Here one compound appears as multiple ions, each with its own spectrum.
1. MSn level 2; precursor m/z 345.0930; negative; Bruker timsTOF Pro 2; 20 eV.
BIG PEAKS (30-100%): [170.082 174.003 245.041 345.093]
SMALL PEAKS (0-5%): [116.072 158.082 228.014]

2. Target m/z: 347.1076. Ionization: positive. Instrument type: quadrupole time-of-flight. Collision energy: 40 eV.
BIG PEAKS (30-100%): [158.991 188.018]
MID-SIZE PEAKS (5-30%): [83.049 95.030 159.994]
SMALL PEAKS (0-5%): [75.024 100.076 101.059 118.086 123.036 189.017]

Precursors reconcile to 346.1003 from 345.0930 as [M-H]-, 346.1003 from 347.1076 as [M+H]+.
formula	C14H19FN2O5S
fragments	from the [M-H]- precursor, 245.041 C9H10FN2O3S-, 174.003 C6H5FNO2S-, 170.082 C8H12NO3-
smiles	CC(NC(=O)CCNS(=O)(=O)c1ccc(F)cc1)C(C)C(=O)O
